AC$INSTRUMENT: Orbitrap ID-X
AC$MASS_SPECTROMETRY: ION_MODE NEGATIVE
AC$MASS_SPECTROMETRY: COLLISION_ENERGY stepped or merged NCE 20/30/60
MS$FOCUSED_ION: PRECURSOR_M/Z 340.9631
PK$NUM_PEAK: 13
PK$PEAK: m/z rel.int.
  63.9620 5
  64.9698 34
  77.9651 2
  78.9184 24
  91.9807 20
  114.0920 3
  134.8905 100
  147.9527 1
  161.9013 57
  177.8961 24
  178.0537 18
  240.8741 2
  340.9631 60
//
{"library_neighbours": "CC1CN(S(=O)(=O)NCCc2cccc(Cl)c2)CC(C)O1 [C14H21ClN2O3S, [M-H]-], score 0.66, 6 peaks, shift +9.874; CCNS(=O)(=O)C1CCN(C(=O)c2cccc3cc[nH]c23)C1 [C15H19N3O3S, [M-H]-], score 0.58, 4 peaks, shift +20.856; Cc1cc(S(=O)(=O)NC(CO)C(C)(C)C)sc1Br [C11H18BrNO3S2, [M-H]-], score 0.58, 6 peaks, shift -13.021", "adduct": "[M-H]-", "formula": "C9H15BrN2O3S2", "precursor_ion": "C9H14BrN2O3S2-", "diagnostic_ions": "78.9184 = bromide", "rdbe": "3", "smiles": "CC(C)CC(O)CNS(=O)(=O)c1sncc1Br"}
